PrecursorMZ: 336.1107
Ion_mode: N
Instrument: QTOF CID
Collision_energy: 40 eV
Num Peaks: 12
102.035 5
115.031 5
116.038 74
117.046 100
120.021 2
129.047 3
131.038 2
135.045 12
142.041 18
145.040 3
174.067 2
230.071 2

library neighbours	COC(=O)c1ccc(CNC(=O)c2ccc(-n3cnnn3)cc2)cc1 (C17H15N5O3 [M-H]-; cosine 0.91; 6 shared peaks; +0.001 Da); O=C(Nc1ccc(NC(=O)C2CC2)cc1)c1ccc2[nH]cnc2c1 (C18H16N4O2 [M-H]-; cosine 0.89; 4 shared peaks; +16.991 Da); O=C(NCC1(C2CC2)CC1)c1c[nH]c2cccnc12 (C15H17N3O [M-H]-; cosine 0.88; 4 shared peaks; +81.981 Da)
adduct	[M-H]-
formula	C17H15N5O3
smiles	COC(=O)c1ccc(CNC(=O)c2cccc(-n3cnnn3)c2)cc1
